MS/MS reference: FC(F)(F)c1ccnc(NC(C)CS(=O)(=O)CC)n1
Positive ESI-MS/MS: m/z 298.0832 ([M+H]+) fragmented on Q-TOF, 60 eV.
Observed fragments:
**+++ [above 30% of base peak]** 94.0413	117.0269	144.0378	169.0453
**++ [5-30%]** 77.0067 [C2H5OS+]	102.0158	119.0486	129.0267	136.0250	143.0422	156.0375	164.0441 [C5H5F3N3+]	170.0527 [C7H6F2N3+]	176.0441 [C6H5F3N3+]	188.0442 [C7H5F3N3+]	190.0595 [C7H7F3N3+]
Ion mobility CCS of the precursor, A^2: 159.3
